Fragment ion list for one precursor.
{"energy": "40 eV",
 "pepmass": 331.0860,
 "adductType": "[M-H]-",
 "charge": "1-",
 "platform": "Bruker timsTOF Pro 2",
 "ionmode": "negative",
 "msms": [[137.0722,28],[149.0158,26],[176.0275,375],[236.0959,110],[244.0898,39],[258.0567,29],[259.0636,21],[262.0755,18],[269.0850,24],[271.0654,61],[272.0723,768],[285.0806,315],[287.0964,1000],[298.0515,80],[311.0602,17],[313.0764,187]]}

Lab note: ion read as [M-H]-, so M = 331.0860 + 1.0073 = 332.0933 Da.
10 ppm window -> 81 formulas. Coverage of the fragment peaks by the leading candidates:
C17H17ClN2O3 +1.5 ppm, 98%
C16H17N2O4P +2.1 ppm, 100%
C15H13FN4O4 +3.6 ppm, 99%
Candidates C17H17ClN2O3 and C16H17N2O4P share identical fragment coverage; final call C17H17ClN2O3 (+1.5 ppm, RDBE 10).
Formulas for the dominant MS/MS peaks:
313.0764 C17H14ClN2O2-, loss of water (H2O)
287.0964 C16H16ClN2O-, loss of carbon dioxide (CO2)
285.0806 C16H14ClN2O-, loss of formic acid (or H2O + CO) (CH2O2)
272.0723 C15H13ClN2O-, loss of C2H3O2
236.0959 C15H12N2O-, loss of C2H4ClO2
Putative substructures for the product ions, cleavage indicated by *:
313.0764 *C(=O)CCc1c(C)nc(C=Cc2ccc(Cl)cc2C)[nH]c1=O
287.0964 *CCc1c(C)nc(C=Cc2ccc(Cl)cc2C)[nH]c1=O
285.0806 *CCc1c(C)nc(C=Cc2ccc(Cl)cc2C)[nH]c1=O
272.0723 *Cc1c(C)nc(C=Cc2ccc(Cl)cc2C)[nH]c1=O
Compound: Cc1cc(Cl)ccc1C=Cc1nc(C)c(CCC(=O)O)c(=O)[nH]1; Formula: C17H17ClN2O3
WARNING: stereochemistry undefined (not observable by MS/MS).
